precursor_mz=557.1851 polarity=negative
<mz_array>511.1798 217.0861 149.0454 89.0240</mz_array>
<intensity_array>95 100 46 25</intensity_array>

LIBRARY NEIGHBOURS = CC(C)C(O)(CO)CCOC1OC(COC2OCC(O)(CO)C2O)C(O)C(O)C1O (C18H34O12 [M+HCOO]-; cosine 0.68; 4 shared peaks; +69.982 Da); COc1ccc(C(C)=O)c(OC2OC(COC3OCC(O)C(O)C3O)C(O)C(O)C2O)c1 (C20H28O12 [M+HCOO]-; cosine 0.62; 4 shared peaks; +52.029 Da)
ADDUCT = [M+HCOO]-
CANDIDATE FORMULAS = C19H38ClFO10S (+2.1 ppm), C15H37ClN6O7S2 (+3.0 ppm), C24H32O12 (-4.8 ppm); 207 CHNOPSFCl formulas within 5 ppm
FORMULA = C24H32O12
FRAGMENTS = 511.1798 C24H31O12-, 217.0861 C13H13O3-, 149.0454 C5H9O5-, 89.0240 C3H5O3-
NEUTRAL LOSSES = CH2O2 (formic acid from the adduct) to 511.1798
CLASS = Organic oxygen compounds > Organooxygen compounds > Carbohydrates and carbohydrate conjugates
SMILES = C=C(COC1OC(COC2OCC(O)(CO)C2O)C(O)C(O)C1O)C1Cc2cc(C(C)=O)ccc2O1
INSTRUMENT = Orbitrap ID-X
COLLISION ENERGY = 20% (normalized)
